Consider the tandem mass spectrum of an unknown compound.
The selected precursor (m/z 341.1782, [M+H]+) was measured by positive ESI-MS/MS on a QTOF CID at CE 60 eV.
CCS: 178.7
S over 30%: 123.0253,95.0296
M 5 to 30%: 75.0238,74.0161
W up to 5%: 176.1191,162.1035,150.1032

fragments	123.0253 C7H4FO+; 95.0296 C6H4F+
formula	C19H21FN4O
rdbe	11
smiles	O=C(c1ccc(F)cc1)N1CCN(c2ncc3c(n2)CCCC3)CC1
